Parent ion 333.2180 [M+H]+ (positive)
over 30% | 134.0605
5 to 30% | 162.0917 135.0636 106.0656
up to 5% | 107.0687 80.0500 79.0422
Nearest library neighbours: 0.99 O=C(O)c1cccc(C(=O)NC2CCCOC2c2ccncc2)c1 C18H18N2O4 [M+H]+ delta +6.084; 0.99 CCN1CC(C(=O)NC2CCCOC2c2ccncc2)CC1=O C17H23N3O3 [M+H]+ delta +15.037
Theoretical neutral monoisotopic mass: 332.2100
Anyone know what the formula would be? C19H28N2O3
Report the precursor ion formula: C19H29N2O3+
What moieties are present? amide; pyridine
Inferred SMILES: C1CCOC(c2ccncc2)C1NC(=O)C(CC)OC1CCCC1
Which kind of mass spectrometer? Bruker timsTOF Pro 2
CE: 60 eV
Collision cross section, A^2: 184.6
